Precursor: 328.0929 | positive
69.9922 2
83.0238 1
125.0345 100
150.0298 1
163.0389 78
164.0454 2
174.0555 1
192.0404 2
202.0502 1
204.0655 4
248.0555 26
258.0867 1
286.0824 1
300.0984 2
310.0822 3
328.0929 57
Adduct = [M+H]+
Neutral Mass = 327.0855
Formula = C16H13N3O5
Fragments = 204.0655 C11H10NO3+; 125.0345 C5H5N2O2+
Smiles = Cc1cc(NC(=O)c2cc(-c3ccc4c(c3)OCCO4)on2)no1
Name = 5-(2,3-dihydro-1,4-benzodioxin-6-yl)-N-(5-methyl-1,2-oxazol-3-yl)-1,2-oxazole-3-carboxamide
Instrument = Orbitrap ID-X
Collision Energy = NCE 20%
